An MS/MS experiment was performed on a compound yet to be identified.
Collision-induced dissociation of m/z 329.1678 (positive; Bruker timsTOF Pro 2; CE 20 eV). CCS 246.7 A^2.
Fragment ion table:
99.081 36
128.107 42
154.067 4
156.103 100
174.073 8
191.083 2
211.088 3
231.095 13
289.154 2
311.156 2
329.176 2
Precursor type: [M+H]+. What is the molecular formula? C16H22F2N2O3. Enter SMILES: Cc1cccc(OC(F)F)c1NC(=O)CNC(=O)CC(C)(C)C.
